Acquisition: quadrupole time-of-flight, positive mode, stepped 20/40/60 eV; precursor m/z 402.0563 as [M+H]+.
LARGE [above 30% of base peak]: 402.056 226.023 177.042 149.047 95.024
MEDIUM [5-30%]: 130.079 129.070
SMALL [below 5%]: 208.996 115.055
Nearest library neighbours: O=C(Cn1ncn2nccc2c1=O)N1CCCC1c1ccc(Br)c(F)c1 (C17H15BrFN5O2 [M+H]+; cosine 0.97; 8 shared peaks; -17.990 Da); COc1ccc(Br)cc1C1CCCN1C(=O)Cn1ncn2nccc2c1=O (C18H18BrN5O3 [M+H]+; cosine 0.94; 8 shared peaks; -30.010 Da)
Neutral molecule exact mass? 401.0487
Deduce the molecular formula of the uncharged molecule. C17H16BrN5O2
Top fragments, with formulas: 226.023 C10H13BrN+, 177.042 C7H5N4O2+, 149.047 C6H5N4O+, 130.079 C10H10+, 129.070 C10H9+
Functional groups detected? amide; benzene ring; pyrrolidine; pyrazole; aryl bromide
Any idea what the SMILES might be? O=C(Cn1ncn2nccc2c1=O)N1CCCC1c1ccccc1Br
